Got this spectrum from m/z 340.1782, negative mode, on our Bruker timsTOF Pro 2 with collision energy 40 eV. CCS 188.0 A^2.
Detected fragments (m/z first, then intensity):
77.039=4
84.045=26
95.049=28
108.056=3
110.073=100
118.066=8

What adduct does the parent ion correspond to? [M-H]-. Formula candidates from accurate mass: C9H25FN9O2P (+0.6 ppm), C18H23N5O2 (+0.9 ppm), C16H28N3O3P (-4.0 ppm), C14H31NO6S (-5.1 ppm), C12H28ClN5O4 (+7.3 ppm); 32 CHNOPSFCl formulas within 10 ppm. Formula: C18H23N5O2. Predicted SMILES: Cc1cc(NC(=O)NC(CN2CCCC2=O)c2ccccc2)n(C)n1.
